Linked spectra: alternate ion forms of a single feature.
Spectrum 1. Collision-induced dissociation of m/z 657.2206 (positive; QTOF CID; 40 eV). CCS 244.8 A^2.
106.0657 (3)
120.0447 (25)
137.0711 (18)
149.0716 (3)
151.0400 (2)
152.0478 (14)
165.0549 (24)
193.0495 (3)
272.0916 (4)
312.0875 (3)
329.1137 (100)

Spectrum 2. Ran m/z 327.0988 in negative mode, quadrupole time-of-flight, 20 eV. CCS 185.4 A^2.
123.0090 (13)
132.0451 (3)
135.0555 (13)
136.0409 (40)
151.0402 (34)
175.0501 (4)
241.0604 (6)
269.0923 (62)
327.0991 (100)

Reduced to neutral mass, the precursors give 328.1067 from 657.2206 as [2M+H]+; 328.1061 from 327.0988 as [M-H]-.
formula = C17H16N2O5
fragments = from the [2M+H]+ precursor, 329.1137 C17H17N2O5+, 272.0916 C15H14NO4+, 165.0549 C9H9O3+, 137.0711 C7H9N2O+, 120.0447 C7H6NO+
smiles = NC(=O)c1ccc(NC(=O)COc2ccc3c(c2)OCCO3)cc1
